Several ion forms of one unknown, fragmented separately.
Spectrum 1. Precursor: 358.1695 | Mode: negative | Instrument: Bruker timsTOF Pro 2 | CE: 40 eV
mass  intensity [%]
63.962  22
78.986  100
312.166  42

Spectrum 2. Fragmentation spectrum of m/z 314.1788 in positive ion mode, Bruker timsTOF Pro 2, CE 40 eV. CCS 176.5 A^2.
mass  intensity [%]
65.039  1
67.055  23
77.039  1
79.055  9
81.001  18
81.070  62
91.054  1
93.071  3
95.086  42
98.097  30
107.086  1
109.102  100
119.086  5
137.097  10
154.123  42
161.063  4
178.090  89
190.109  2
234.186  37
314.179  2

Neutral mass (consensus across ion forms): 313.1713 from 358.1695 as [M+HCOO]-; 313.1715 from 314.1788 as [M+H]+
FORMULA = C16H27NO3S
FRAGMENTS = from the [M+HCOO]- precursor, 312.166 C16H26NO3S-; 78.986 CH3O2S-; 63.962 O2S-
SMILES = CS(=O)(=O)C1CCCC(NC(=O)CC2CC3CCC2C3)C1
